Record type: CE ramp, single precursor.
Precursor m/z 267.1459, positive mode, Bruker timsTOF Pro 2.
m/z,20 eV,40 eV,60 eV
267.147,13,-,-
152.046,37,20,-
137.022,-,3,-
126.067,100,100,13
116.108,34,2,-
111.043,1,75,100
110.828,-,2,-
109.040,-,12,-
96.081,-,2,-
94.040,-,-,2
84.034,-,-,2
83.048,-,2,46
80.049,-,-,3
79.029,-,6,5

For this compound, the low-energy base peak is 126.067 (C5H8N3O+) and the high-energy base peak is 111.043 (C6H7O2+).
Adduct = [M+H]+
Fragments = 152.046 C6H6N3O2+, 126.067 C5H8N3O+, 116.108 C6H14NO+, 111.043 C6H7O2+, 109.040 C5H5N2O+, 83.048 C5H7O+
Formula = C12H18N4O3
Smiles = COc1cncnc1NC(=O)NCC1(C)CCOC1
Name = 1-(5-methoxypyrimidin-4-yl)-3-[(3-methyloxolan-3-yl)methyl]urea
